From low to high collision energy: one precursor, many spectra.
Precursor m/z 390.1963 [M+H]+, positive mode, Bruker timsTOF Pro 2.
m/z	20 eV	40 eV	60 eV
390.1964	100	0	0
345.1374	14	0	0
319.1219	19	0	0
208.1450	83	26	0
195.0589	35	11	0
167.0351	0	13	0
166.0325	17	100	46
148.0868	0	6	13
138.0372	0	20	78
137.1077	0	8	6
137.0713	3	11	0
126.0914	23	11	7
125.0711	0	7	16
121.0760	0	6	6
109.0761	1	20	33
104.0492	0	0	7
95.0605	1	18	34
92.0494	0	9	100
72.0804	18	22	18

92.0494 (C6H6N+) becomes the base peak at high energy, while 390.1964 (C19H28N5O2S+) holds that role at low energy.
Q: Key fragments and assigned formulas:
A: 345.1374 C17H21N4O2S+, 319.1219 C15H19N4O2S+, 208.1450 C11H18N3O+, 195.0589 C9H11N2OS+, 166.0325 C8H8NOS+, 148.0868 C8H10N3+, 138.0372 C7H8NS+, 137.0713 C7H9N2O+
Q: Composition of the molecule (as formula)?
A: C19H27N5O2S
Q: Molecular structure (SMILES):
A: CCN1CCOC(CNC(=O)c2ncccc2CSC)C1c1cnn(C)c1
